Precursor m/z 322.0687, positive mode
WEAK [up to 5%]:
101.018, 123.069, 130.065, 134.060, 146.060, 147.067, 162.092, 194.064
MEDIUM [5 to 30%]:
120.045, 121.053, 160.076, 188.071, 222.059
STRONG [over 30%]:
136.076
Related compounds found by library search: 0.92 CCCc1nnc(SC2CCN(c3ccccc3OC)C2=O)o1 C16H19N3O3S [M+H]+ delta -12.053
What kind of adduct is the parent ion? [M+H]+
Formulas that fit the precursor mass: C8H21Cl2N5S2 (-0.4 ppm), C12H20NO3PS2 (-2.5 ppm), C14H15N3O2S2 (+2.7 ppm), C9H16ClN7S2 (+5.3 ppm), C16H16ClNO2S (+7.5 ppm); 75 CHNOPSFCl formulas within 10 ppm
Molecular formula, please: C14H15N3O2S2
Fragment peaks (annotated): 222.059 C11H12NO2S+, 136.076 C8H10NO+, 121.053 C7H7NO+
Give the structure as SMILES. COc1ccccc1N1CCC(Sc2nnc(C)s2)C1=O
Instrument: Bruker timsTOF Pro 2
Collision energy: 40 eV
CCS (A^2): 170.3
